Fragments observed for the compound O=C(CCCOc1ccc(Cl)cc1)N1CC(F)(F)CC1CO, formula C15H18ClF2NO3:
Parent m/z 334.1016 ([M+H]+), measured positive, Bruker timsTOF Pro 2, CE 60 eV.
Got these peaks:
mz_array = [73.0451, 77.0389, 80.0499, 81.0340, 88.0191, 98.0603, 100.0196, 100.0558, 101.0388, 111.0007, 113.0155, 120.0623, 121.0459, 125.0162, 130.0672, 136.0575, 138.0725, 141.0105, 206.0990]
intensity_array = [19, 9, 42, 51, 7, 15, 63, 49, 8, 23, 18, 100, 8, 12, 16, 7, 34, 45, 31]
annotation = ["C4H6F+", "C6H5+", "C5H6N+", "C5H5O+", "C3H3FNO+", "C5H8NO+", "C4H3FNO+", "C5H7FN+", "C8H5+", "", "C6H6Cl+", "C5H8F2N+", "C5H7F2O+", "", "C6H9FNO+", "C5H8F2NO+", "C5H10F2NO+", "C7H6ClO+", "C9H14F2NO2+"]
CCS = 176.1
